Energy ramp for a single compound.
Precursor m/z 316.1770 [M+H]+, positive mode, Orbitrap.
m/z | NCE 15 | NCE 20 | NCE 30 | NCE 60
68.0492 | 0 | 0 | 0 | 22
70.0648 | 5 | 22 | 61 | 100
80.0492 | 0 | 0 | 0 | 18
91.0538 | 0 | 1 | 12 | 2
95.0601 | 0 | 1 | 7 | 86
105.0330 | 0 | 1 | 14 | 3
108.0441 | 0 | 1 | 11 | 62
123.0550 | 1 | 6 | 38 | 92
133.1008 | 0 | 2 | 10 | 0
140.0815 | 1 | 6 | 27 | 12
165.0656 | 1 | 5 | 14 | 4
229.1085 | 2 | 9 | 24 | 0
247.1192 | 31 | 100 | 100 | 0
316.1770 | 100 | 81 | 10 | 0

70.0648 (C4H8N+) becomes the base peak at high energy, while 316.1770 (C16H22N5O2+) holds that role at low energy.
Fragment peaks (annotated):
247.1192 C12H15N4O2+; 229.1085 C12H13N4O+; 165.0656 C8H9N2O2+; 140.0815 C6H10N3O+; 123.0550 C6H7N2O+; 108.0441 C6H6NO+; 105.0330 C7H5O+; 95.0601 C5H7N2+
Proposed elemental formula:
C16H21N5O2
Molecular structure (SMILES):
Cc1cnn(CC(=O)NCc2ccncc2OC2CCNC2)c1
